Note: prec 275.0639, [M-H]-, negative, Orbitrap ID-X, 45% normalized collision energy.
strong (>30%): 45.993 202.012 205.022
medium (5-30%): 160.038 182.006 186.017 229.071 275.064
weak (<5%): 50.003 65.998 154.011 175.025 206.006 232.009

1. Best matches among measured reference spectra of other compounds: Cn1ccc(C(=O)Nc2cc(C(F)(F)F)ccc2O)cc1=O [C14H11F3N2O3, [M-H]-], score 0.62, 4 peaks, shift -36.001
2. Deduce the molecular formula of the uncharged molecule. C11H11F3N2O3
3. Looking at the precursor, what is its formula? C11H10F3N2O3-
4. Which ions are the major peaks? 229.071 C11H10F3NO-, 160.038 C7H5F3N-, 45.993 NO2-
5. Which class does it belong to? Benzenoids > Benzene and substituted derivatives > Trifluoromethylbenzenes
6. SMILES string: CC(C)C(=O)Nc1ccc([N+](=O)[O-])c(C(F)(F)F)c1
7. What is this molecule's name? flutamide
